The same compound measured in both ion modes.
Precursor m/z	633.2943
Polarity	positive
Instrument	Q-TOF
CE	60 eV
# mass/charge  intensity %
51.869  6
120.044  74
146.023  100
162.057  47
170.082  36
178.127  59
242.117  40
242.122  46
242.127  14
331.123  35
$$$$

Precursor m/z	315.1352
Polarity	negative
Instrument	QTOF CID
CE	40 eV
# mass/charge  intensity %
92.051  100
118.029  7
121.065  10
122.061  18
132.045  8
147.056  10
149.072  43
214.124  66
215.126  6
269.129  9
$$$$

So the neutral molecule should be 316.1435 from 633.2943 as [2M+H]+, 316.1425 from 315.1352 as [M-H]-.
Formula:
C17H20N2O4
Peak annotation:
from the [M-H]- precursor, 214.124 C14H16NO-; 149.072 C8H9N2O-; 122.061 C7H8NO-; 121.065 C8H9O-; 92.051 C6H6N-
Structure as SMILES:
O=C(O)CNC(=O)c1ccc(NC(=O)CC2=CCCCC2)cc1
